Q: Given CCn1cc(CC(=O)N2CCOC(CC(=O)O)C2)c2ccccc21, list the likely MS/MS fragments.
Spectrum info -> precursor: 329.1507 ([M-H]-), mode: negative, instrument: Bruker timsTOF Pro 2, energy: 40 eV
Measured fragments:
strong (30-100%) | 155.037	144.066
medium (5-30%) | 184.077	202.085
weak (0-5%) | 128.051	245.127
Collision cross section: 186.5
